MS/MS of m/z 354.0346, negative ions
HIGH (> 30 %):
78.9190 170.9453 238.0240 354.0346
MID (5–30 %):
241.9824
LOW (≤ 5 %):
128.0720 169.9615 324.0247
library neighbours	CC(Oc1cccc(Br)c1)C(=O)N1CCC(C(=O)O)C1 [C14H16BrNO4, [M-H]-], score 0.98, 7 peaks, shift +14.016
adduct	[M-H]-
formula	C15H18BrNO4
fragments	238.0240 C11H13BrN-, 170.9453 C6H4BrO-, 78.9190 Br-
smiles	CC(Oc1cccc(Br)c1)C(=O)N1CCC(C)(C(=O)O)C1
name	1-[2-(3-bromophenoxy)propanoyl]-3-methylpyrrolidine-3-carboxylic acid
instrument	Bruker timsTOF Pro 2
collision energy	stepped 20/40/60 eV
ccs	189.0
